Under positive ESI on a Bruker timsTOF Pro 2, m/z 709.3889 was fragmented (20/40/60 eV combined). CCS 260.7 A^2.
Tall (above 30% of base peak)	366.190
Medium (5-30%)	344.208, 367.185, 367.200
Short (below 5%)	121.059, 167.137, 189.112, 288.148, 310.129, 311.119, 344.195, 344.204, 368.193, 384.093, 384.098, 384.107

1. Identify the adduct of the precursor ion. [2M+Na]+
2. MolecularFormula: C18H25N5O2
3. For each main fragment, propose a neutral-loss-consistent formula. 366.190 C18H25N5NaO2+; 310.129 C16H16N5O2+
4. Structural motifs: amide, pyridine, piperidine
5. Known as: 3-[4-(4-methyl-4H-1,2,4-triazol-3-yl)piperidine-1-carbonyl]-2-(2-methylpropoxy)pyridine
6. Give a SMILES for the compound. CC(C)COc1ncccc1C(=O)N1CCC(c2nncn2C)CC1
